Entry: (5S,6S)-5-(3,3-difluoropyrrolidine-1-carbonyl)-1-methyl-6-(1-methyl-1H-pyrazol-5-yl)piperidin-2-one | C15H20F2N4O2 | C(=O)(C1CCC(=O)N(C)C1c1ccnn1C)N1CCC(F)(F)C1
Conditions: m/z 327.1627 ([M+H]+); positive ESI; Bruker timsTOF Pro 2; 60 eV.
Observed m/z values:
- Strong, >30%: 134.0418; 147.0558; 86.0401; 84.0445; 83.0605; 114.0353; 94.0291; 92.0495
- Medium, 5-30%: 133.0767; 145.0404; 119.0601; 161.0715
